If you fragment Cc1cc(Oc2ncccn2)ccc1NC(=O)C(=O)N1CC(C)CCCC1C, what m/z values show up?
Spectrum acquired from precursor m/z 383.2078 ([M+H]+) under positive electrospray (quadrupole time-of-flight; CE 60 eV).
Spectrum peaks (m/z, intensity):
{"msms": [[93.058, 9, "C6H7N+"], [104.051, 11, "C7H6N+"], [106.066, 13, "C7H8N+"], [126.129, 21, "C8H16N+"], [144.069, 12, "C9H8N2+"], [154.124, 8, "C9H16NO+"], [157.077, 17, "C10H9N2+"], [159.092, 12, "C10H11N2+"], [171.056, 12, "C10H7N2O+"], [185.072, 100, "C11H9N2O+"], [200.083, 20, "C11H10N3O+"], [228.078, 20, "C12H10N3O2+"]]}
